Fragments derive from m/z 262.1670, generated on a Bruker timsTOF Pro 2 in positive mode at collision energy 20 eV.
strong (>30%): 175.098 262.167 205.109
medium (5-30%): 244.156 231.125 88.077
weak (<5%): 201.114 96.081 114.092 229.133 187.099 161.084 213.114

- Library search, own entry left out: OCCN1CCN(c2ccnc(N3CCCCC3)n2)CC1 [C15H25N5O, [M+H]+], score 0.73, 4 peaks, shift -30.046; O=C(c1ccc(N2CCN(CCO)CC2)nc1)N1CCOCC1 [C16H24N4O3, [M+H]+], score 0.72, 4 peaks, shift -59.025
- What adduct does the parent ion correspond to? [M+H]+
- Formula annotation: C13H19N5O
- Elemental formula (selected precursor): C13H20N5O+
- Structure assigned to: 2-ethyl-6-[2-(hydroxymethyl)-4-methylpiperazin-1-yl]pyrimidine-4-carbonitrile
- Assigned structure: CCc1nc(C#N)cc(N2CCN(C)CC2CO)n1
